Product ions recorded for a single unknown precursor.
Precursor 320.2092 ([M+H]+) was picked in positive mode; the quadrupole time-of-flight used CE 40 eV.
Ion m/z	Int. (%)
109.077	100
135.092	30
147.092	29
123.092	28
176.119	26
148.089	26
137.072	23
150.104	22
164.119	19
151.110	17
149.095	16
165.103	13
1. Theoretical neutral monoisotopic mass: 319.2008
2. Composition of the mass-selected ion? C16H26N5O2+
3. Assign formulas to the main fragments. 147.092 C9H11N2+, 135.092 C8H11N2+, 109.077 C6H9N2+
4. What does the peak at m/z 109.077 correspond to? C6H9N2+
5. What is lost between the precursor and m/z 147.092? C7H15N3O2
6. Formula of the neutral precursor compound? C16H25N5O2
7. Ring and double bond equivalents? 7
8. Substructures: secondary amine, pyrazole
9. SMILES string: CCCCc1nc(CNC2CCOC2c2cnn(C)c2C)no1
10. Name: (2R,3S)-N-[(5-butyl-1,2,4-oxadiazol-3-yl)methyl]-2-(1,5-dimethyl-1H-pyrazol-4-yl)oxolan-3-amine
